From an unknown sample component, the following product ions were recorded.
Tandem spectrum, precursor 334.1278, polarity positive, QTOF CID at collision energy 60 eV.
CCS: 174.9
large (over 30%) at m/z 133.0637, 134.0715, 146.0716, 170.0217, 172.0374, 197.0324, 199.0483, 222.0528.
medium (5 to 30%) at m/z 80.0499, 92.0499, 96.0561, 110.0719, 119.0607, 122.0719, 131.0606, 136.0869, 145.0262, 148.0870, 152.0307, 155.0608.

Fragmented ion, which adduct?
[M+H]+
Candidate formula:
C16H14F3N5
Report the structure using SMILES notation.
N#Cc1cc(C(F)(F)F)ccc1N1CCCC1c1ccc(N)nn1
